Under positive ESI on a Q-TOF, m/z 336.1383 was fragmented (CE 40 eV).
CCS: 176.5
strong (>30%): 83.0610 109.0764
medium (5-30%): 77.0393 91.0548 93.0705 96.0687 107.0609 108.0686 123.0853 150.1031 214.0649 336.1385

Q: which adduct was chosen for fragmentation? [M+H]+
Formula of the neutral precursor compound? C16H21N3O3S
Structure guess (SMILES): c1(C2CCN(S(=O)(=O)c3cc(C)ccc3OC)C2)nccn1C
What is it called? 2-[1-(2-methoxy-5-methylbenzenesulfonyl)pyrrolidin-3-yl]-1-methyl-1H-imidazole
